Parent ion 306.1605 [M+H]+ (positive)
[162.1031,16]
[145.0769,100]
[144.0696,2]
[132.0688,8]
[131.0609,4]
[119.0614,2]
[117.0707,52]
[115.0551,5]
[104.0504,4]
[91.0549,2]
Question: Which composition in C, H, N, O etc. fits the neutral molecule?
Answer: C19H19N3O
Question: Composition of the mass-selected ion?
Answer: C19H20N3O+
Question: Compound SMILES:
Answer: O=C(NCCc1c[nH]c2ncccc12)C1CCc2ccccc21
Question: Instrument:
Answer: Bruker timsTOF Pro 2
Question: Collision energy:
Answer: 40 eV
Question: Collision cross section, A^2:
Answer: 166.0
